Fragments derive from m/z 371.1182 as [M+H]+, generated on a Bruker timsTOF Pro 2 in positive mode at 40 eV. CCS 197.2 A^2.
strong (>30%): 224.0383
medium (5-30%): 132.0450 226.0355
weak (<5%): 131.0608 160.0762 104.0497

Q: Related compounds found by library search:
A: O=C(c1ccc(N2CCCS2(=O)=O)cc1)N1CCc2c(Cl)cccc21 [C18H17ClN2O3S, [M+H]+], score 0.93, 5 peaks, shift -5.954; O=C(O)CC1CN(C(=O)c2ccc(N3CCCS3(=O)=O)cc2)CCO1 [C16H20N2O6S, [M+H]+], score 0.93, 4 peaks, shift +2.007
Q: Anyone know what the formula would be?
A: C18H18N4O3S
Q: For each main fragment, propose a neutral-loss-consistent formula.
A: 224.0383 C10H10NO3S+, 132.0450 C8H6NO+, 131.0608 C8H7N2+
Q: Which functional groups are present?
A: amide, aniline nitrogen, sulfonamide, benzene ring, imidazole
Q: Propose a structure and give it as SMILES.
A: O=C(NCc1nc2ccccc2[nH]1)c1ccc(N2CCCS2(=O)=O)cc1
